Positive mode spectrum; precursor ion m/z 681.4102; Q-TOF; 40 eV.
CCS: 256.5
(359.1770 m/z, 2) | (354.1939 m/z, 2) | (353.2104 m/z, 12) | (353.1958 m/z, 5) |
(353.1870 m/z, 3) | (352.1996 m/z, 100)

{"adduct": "[2M+Na]+", "formula": "C19H27N3O2"}
